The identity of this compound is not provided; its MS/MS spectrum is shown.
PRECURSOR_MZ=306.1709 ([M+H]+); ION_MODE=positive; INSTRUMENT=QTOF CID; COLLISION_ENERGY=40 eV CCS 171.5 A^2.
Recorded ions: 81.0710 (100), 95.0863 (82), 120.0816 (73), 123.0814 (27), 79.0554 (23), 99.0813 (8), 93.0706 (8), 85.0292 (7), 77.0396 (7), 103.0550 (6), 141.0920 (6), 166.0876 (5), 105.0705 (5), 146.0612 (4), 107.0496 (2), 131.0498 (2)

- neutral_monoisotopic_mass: 305.1627
- Best-matching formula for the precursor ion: C17H24NO4+
- How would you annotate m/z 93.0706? C7H9+
- Give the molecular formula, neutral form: C17H23NO4
- Count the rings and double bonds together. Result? 7
- Structural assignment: CC1CCC(CCC(=O)NC(Cc2ccccc2)C(=O)O)O1
